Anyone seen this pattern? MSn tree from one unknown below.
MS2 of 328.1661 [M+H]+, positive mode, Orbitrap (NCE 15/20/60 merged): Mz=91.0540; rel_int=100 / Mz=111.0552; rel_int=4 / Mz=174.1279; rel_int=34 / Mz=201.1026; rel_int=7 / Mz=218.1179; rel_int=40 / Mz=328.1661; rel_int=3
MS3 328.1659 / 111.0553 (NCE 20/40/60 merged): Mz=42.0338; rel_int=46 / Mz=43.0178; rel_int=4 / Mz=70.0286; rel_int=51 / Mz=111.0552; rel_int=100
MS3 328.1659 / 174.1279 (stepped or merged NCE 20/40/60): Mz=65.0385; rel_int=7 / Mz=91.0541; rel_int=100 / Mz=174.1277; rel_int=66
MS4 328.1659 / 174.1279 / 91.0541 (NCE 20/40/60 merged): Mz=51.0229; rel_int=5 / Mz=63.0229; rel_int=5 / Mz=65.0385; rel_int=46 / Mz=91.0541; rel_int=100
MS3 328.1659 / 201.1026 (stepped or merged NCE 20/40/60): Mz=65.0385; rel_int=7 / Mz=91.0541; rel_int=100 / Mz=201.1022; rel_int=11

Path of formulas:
C18H22N3O3+, minus C13H15NO2 gives C5H7N2O+
C18H22N3O3+, minus C6H6N2O3 gives C12H16N+, minus C5H9N gives C7H7+
FORMULA: C18H21N3O3
SMILES: Cc1nccc(OC2CCCN(C(=O)OCc3ccccc3)C2)n1
